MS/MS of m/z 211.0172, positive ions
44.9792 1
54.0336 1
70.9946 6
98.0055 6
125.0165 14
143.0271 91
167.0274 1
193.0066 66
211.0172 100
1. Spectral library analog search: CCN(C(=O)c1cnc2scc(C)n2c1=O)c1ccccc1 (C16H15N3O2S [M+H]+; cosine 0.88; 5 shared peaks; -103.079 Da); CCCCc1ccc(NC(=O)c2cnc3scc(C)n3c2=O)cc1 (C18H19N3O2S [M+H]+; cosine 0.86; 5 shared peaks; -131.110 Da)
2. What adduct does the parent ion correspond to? [M+H]+
3. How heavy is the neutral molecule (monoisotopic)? 210.0099
4. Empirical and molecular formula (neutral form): C8H6N2O3S
5. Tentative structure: Cc1csc2ncc(C(=O)O)c(=O)n12
6. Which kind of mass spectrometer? Orbitrap ID-X
7. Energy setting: NCE 20/45/60 merged
